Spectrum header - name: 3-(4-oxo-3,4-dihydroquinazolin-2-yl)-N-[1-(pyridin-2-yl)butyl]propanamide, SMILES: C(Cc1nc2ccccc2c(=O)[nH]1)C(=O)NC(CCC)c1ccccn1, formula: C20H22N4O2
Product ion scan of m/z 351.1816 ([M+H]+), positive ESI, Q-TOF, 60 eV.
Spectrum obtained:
over 30%: 173.0715
5 to 30%: 92.0497, 93.0574, 118.0654, 119.0707, 120.0448, 130.0657, 132.0448, 134.0969, 155.0609, 201.0663
up to 5%: 77.0390, 106.0655, 129.0453, 144.0453, 145.0404
Collision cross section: 184.1
